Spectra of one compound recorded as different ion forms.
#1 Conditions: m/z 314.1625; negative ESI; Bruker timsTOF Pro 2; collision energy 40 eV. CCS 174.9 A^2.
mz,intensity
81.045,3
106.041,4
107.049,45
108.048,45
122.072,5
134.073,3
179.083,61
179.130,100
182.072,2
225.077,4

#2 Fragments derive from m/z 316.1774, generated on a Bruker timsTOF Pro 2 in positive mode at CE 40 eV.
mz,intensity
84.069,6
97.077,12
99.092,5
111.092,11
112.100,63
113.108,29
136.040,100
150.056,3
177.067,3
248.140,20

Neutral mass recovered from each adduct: 315.1698 from 314.1625 as [M-H]-; 315.1701 from 316.1774 as [M+H]+.
{"formula": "C16H21N5O2", "fragments": "from the [M-H]- precursor, 225.077 C12H9N4O-, 179.130 C9H15N4-, 179.083 C9H11N2O2-, 122.072 C6H8N3-, 106.041 C5H4N3-", "smiles": "CCN1CCN(C(=O)c2ccc(C)[nH]c2=O)CC1c1ncc[nH]1"}
